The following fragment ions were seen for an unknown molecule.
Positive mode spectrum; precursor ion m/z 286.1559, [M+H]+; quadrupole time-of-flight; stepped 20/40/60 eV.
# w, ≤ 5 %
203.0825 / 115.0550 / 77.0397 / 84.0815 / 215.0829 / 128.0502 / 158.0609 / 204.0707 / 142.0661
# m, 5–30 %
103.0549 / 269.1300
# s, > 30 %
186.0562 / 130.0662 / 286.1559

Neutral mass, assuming [M+H]+: 286.1559 - 1.0073 = 285.1486 Da.
We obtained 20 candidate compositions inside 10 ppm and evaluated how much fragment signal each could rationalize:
C9H19N9S +0.7 ppm, 94%
C7H21FN7O2P +2.8 ppm, 99%
C16H19N3O2 +3.1 ppm, 98%
C8H23N5O4S +5.4 ppm, 67%
Equal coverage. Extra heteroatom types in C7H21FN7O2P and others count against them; C16H19N3O2 stands (+3.1 ppm, RDBE 9).
Observed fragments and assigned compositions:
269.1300 C16H17N2O2+, loss of ammonia (H3N)
203.0825 C11H11N2O2+, loss of C5H9N
186.0562 C11H8NO2+, loss of C5H12N2
130.0662 C9H8N+, loss of C7H12N2O2
Pretty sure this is 3-(4-aminopiperidine-1-carbonyl)-4-methylquinolin-2-ol, C16H19N3O2, SMILES Cc1c(C(=O)N2CCC(N)CC2)c(O)nc2ccccc12.
